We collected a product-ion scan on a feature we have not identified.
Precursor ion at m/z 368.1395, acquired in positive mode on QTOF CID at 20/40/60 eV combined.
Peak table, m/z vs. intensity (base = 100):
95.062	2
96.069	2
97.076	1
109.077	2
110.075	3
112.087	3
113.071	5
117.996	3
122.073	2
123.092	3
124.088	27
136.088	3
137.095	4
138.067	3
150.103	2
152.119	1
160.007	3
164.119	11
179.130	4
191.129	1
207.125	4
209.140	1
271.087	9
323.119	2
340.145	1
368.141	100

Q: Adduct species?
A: [M+H]+
Q: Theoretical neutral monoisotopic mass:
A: 367.1314
Q: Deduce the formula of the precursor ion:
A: C15H22N5O4S+
Q: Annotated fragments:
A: 271.087 C10H15N4O3S+, 164.119 C9H14N3+, 124.088 C6H10N3+
Q: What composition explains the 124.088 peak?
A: C6H10N3+
Q: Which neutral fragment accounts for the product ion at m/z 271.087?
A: C5H7NO
Q: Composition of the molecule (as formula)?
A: C15H21N5O4S
Q: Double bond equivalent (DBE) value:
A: 8
Q: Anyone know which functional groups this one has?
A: lactam, sulfonamide, pyrazole
Q: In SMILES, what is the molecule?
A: Cc1cc(N2CCCC(NS(=O)(=O)c3c(C)noc3C)C2=O)n(C)n1
